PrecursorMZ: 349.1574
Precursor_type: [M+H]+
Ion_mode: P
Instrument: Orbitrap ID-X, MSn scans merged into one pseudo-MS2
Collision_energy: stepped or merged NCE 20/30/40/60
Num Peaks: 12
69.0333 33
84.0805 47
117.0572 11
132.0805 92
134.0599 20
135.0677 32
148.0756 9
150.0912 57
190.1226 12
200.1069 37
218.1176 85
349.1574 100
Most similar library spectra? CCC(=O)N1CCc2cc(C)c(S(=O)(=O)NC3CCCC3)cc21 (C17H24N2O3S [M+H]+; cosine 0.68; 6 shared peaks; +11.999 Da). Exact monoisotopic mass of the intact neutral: 348.1508. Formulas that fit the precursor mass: C21H20F4 (0.0 ppm), C12H25N6O2PS (+1.1 ppm), C18H24N2O3S (-1.8 ppm); 35 CHNOPSFCl formulas within 5 ppm. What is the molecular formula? C18H24N2O3S. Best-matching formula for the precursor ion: C18H25N2O3S+. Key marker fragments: 84.0805 = tetrahydropyridinium (piperidine type). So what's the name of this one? 1-CYCLOPROPANECARBONYL-5-METHYL-6-(PIPERIDINE-1-SULFONYL)-2,3-DIHYDRO-1H-INDOLE. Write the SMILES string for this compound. Cc1cc2c(cc1S(=O)(=O)N1CCCCC1)N(C(=O)C1CC1)CC2.
